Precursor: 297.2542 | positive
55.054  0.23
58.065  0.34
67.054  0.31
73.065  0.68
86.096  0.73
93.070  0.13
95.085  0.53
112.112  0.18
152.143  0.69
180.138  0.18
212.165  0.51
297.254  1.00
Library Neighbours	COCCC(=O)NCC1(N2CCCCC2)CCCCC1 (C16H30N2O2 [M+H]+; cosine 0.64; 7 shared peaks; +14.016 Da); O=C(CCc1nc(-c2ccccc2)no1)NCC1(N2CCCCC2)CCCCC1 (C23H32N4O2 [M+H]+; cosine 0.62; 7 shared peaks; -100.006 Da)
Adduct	[M+H]+
Neutral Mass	296.2464
Formula	C17H32N2O2
Precursor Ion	C17H33N2O2+
Neutral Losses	C5H11N (piperidine) to 212.165
Smiles	COC(C)(C)C(=O)NCC1(N2CCCCC2)CCCCC1
Instrument	Orbitrap ID-X, MSn scans merged into one pseudo-MS2
Collision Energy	stepped or merged NCE 20/30/40/45/60
